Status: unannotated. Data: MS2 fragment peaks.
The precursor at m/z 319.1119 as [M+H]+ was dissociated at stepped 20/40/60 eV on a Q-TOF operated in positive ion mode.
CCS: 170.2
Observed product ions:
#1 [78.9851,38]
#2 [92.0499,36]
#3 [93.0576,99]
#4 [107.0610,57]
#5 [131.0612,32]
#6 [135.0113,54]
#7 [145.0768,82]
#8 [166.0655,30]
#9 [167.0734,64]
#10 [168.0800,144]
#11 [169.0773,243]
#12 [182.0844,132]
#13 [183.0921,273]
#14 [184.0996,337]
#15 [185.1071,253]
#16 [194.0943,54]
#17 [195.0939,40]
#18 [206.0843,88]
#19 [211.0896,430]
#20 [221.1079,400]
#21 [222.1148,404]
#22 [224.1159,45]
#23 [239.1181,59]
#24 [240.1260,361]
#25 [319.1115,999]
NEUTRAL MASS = 318.1038
PRECURSOR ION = C16H19N2O3S+
FORMULA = C16H18N2O3S
SMILES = CC(C(=O)Nc1ccccc1Nc1ccccc1)S(C)(=O)=O
